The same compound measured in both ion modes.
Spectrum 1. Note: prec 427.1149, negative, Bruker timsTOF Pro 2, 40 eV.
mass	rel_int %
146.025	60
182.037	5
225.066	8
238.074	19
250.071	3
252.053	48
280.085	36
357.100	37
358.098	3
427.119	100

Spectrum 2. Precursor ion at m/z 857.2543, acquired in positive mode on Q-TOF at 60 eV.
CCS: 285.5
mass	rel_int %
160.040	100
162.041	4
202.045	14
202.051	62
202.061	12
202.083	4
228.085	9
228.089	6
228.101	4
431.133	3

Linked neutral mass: 428.1222 from 427.1149 as [M-H]-, 428.1235 from 857.2543 as [2M+H]+
FORMULA: C22H16N6O4
FRAGMENTS: from the [M-H]- precursor, 280.085 C14H10N5O2-; 252.053 C12H6N5O2-; 238.074 C12H8N5O-; 146.025 C8H4NO2-
SMILES: O=C(CCN1C(=O)c2ccccc2C1=O)Nc1ccc(-n2ncc3c(=O)[nH]cnc32)cc1
